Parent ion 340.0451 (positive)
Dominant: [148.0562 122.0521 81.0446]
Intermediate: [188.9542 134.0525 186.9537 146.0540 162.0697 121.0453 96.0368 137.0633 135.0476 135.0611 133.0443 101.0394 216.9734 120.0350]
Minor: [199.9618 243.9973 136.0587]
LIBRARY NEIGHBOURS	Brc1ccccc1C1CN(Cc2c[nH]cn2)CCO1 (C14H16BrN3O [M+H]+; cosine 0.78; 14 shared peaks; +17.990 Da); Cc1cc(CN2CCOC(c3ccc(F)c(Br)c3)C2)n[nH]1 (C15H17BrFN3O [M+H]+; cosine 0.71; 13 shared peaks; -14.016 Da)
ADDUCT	[M+H]+
FORMULA	C14H15BrFN3O
SMILES	c1c[nH]c(CN2CCOC(c3ccc(F)c(Br)c3)C2)n1
INSTRUMENT	Bruker timsTOF Pro 2
COLLISION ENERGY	60 eV
CCS	171.6
